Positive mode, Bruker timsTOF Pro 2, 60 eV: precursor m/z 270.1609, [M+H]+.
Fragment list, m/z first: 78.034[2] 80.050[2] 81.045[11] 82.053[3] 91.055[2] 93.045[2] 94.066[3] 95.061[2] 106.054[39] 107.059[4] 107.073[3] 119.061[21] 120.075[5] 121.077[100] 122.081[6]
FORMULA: C16H19N3O
SMILES: Cc1ccc(N(C)C(=O)C2CCn3ccnc3C2)cc1
